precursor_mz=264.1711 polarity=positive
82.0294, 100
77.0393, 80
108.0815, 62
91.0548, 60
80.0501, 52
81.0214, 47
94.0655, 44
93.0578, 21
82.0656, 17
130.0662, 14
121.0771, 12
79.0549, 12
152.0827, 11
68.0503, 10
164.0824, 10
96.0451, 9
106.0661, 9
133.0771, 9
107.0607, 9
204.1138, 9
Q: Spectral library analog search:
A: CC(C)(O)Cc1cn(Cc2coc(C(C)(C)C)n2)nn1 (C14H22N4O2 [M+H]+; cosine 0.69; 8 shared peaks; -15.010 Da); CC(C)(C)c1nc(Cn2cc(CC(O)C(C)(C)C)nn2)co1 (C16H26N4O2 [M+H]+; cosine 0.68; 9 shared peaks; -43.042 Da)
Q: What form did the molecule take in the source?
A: [M+H]+
Q: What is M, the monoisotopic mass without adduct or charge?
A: 263.1634
Q: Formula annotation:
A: C14H21N3O2
Q: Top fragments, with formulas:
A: 108.0815 C7H10N+; 94.0655 C6H8N+; 93.0578 C6H7N+; 91.0548 C7H7+; 82.0656 C5H8N+; 82.0294 C4H4NO+; 80.0501 C5H6N+; 77.0393 C6H5+
Q: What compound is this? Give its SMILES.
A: c1(C)c(OC)nc(C)nc1N1CCC(O)(C2CC2)C1
Q: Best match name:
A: 3-cyclopropyl-1-(6-methoxy-2,5-dimethylpyrimidin-4-yl)pyrrolidin-3-ol
Q: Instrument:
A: Bruker timsTOF Pro 2
Q: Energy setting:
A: 60 eV
Q: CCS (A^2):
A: 163.4
